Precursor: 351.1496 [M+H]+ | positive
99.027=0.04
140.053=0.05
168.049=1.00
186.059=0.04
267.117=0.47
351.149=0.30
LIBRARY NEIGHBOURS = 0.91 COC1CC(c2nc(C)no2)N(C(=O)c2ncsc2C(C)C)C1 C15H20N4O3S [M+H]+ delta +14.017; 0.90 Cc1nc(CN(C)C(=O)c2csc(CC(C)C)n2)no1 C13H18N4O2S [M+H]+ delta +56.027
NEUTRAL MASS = 350.1413
CANDIDATE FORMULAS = C15H27ClN2O3S (-2.2 ppm), C16H22N4O3S (+3.0 ppm), C13H26ClF3N2OS (+4.8 ppm), C17H23N2O4P (+7.9 ppm), C16H19FN4O4 (+9.4 ppm); 70 CHNOPSFCl formulas within 10 ppm
FORMULA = C16H22N4O3S
FRAGMENTS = 267.117 C13H19N2O2S+, 168.049 C8H10NOS+, 140.053 C7H10NS+
RDBE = 8
SMILES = COC1CC(c2nc(C)no2)N(C(=O)c2csc(CC(C)C)n2)C1
INSTRUMENT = Bruker timsTOF Pro 2
COLLISION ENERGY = 20/40/60 eV combined
CCS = 181.2
